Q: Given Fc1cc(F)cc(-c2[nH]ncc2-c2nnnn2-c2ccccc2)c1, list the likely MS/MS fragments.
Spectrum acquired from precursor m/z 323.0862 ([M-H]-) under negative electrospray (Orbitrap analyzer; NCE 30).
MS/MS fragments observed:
major at m/z 295.079,274.065,138.015,268.068,275.073,218.040.
moderate at m/z 247.054,145.020,42.009,204.037,255.067,323.085.
